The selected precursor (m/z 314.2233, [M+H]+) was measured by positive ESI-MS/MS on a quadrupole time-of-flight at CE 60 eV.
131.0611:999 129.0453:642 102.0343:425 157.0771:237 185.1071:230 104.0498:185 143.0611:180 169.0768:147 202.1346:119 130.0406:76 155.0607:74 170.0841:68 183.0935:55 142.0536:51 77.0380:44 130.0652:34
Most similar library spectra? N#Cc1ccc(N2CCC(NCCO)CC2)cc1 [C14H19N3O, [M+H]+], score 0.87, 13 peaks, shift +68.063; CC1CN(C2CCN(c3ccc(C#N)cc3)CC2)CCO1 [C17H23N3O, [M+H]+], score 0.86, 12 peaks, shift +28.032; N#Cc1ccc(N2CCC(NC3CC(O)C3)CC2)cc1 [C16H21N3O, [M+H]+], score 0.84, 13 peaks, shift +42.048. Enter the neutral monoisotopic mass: 313.2154. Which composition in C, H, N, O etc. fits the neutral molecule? C19H27N3O. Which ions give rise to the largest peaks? 185.1071 C12H13N2+, 157.0771 C10H9N2+, 131.0611 C8H7N2+, 129.0453 C8H5N2+, 102.0343 C7H4N+. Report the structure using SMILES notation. CCC(CC)CC(=O)NC1CCN(c2ccc(C#N)cc2)CC1.
